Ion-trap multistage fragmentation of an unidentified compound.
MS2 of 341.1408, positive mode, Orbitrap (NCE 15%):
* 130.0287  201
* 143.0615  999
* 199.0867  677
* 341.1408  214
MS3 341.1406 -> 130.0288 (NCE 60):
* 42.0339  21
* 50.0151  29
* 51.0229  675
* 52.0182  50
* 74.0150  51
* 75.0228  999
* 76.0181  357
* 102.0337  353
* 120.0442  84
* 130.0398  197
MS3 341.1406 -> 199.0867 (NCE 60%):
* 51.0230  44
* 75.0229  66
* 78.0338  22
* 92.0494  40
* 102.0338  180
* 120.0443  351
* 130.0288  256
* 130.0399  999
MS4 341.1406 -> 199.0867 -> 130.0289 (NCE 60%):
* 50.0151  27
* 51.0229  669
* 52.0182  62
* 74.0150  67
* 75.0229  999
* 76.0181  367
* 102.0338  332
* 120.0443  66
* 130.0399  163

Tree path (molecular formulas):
C18H18FN4O2+ -(C10H14FN3O)-> C8H4NO+
C18H18FN4O2+ -(C6H7FN2O)-> C12H11N2O+ -(C4H7N)-> C8H4NO+
The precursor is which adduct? [M+H]+
Formula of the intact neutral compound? C18H17FN4O2
SMILES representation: CCc1ncnc(OC2CCN(C(=O)c3cccc(C#N)c3)C2)c1F
